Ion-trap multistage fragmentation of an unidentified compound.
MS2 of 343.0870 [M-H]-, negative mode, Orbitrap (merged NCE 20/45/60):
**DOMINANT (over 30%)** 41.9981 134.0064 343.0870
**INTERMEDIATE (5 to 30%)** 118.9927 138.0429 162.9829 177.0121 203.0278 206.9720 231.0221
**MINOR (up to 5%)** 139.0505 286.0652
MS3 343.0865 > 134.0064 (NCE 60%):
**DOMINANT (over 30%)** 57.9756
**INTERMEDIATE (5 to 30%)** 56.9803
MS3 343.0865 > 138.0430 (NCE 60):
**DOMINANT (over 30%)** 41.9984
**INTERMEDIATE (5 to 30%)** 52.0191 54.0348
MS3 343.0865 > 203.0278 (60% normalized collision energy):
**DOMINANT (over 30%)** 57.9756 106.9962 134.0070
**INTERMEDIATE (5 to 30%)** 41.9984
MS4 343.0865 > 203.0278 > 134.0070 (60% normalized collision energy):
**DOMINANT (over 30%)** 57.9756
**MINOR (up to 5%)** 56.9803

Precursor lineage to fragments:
C16H15N4O3S- -(C9H11N3O3)-> C7H4NS-
C16H15N4O3S- -(C10H9N2OS)-> C6H6N2O2-
C16H15N4O3S- -(C6H8N2O2)-> C10H7N2OS- -(C3H3NO)-> C7H4NS-
FORMULA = C16H16N4O3S
SMILES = CN1C(=O)NC2(CCN(C(=O)c3ccc4ncsc4c3)CC2)C1=O
